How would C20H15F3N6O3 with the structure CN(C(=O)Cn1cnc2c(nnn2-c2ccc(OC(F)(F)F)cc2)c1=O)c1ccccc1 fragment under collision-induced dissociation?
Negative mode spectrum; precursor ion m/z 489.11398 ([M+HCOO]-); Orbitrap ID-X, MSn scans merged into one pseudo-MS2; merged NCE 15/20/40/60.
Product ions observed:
High (above 30% of base peak): 44.99773,84.99050 [CF3O-],117.04577,201.02784,280.03364,308.02864,332.10126,443.10852 [C20H14F3N6O3-]
Mid (5-30%): 106.06613 [C7H8N-],132.03274,211.03850,302.09003
